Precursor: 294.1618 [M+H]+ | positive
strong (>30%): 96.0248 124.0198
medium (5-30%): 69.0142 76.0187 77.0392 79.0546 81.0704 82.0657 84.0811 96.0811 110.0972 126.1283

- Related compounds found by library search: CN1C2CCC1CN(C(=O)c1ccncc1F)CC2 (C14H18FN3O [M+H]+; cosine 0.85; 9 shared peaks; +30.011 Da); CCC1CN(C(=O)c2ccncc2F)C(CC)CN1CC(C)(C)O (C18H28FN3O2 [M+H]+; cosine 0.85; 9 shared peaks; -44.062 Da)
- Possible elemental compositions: C8H20FN9S (-0.4 ppm), C15H20FN3O2 (+1.9 ppm), C14H25ClFNO2 (-4.3 ppm); 14 CHNOPSFCl formulas within 10 ppm
- Molecular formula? C15H20FN3O2
- Structure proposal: O=C(NCC1CN2CCCCC2CO1)c1ccncc1F
- Instrument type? Bruker timsTOF Pro 2
- Collision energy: 60 eV
- Collision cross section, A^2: 171.6
